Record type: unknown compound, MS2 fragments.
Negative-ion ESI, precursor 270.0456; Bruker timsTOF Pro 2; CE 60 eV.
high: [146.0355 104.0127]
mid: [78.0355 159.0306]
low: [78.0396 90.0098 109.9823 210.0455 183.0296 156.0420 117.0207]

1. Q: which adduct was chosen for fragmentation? [M-H]-
2. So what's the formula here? C12H9N5OS
3. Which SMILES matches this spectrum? N#Cc1c(NC(=O)c2ccncc2)nc2n1CCS2
